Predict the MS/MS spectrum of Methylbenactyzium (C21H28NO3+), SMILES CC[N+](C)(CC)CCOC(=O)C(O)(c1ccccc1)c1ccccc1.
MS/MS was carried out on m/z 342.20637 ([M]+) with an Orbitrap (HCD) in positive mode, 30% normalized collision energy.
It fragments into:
45.03349 ... 2 C2H5O+; 73.02820 ... 100 C3H5O2+; 105.03332 ... 14 C7H5O+; 132.13805 ... 31 C7H18NO+; 183.08025 ... 9 C13H11O+;
342.20554 ... 12 C21H28NO3+
